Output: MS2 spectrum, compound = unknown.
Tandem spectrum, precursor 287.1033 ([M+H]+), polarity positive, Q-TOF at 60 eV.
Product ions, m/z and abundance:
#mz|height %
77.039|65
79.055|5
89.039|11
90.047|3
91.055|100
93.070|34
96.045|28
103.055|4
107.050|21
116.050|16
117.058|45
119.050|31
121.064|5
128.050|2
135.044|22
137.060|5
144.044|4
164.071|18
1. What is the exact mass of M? 286.0954
2. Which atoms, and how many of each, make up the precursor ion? C15H15N2O4+
3. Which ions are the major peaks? 135.044 C8H7O2+, 119.050 C8H7O+, 117.058 C8H7N+, 107.050 C7H7O+, 96.045 C5H6NO+, 93.070 C7H9+, 91.055 C7H7+, 77.039 C6H5+
4. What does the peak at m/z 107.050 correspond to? C7H7O+
5. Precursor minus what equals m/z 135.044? C7H8N2O2
6. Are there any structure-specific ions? 91.055 = benzyl/tropylium, 77.039 = phenyl
7. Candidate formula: C15H14N2O4
8. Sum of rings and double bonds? 10
9. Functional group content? carboxylic acid; amide; benzene ring
10. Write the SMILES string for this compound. c1(C(=O)O)ccc2c(c1)CN(C(=O)Cc1cc(C)on1)C2
